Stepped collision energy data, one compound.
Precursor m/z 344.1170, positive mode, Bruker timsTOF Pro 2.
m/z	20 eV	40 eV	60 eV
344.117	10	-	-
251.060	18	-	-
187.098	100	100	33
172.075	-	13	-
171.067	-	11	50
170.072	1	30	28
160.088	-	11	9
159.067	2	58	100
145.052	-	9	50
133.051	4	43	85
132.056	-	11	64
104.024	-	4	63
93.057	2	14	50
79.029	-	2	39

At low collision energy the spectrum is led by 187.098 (C10H11N4+); at high energy, 159.067 (C8H7N4+) takes over.
{"adduct": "[M+H]+", "formula": "C16H17N5O2S", "smiles": "N#Cc1nccnc1N1CCCC(S(=O)(=O)Nc2ccccc2)C1"}
